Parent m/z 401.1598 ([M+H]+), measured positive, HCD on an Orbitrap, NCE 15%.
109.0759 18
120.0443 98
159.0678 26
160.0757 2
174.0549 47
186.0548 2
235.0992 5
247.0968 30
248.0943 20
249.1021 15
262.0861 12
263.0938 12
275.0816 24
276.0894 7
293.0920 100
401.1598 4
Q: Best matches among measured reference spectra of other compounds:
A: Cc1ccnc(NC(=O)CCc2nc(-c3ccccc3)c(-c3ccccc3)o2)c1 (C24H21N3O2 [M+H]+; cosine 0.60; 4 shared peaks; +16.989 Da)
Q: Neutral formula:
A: C23H20N4O3
Q: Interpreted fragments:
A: 293.0920 C17H13N2O3+, 275.0816 C17H11N2O2+, 262.0861 C17H12NO2+, 249.1021 C16H13N2O+, 248.0943 C16H12N2O+, 159.0678 C10H9NO+, 120.0443 C7H6NO+, 109.0759 C6H9N2+
Q: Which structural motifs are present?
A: phenol, nitro, benzene ring, pyridine
Q: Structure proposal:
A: c12nc(C)ccc1ccc(C(Nc1cc(C)ccn1)c1ccccc1[N+](=O)[O-])c2O
Q: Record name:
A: BoNT-IN-1
